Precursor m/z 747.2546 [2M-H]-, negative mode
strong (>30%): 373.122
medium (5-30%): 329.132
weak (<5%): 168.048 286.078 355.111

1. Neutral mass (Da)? 374.1300
2. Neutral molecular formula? C19H22N2O4S
3. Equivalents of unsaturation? 10
4. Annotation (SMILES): CC(C)Oc1ccc(-c2nc(C(=O)N3CCCCC3C(=O)O)cs2)cc1
5. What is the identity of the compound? 1-{2-[4-(propan-2-yloxy)phenyl]-1,3-thiazole-4-carbonyl}piperidine-2-carboxylic acid
6. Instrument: Bruker timsTOF Pro 2
7. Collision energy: 40 eV
8. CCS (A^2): 259.7
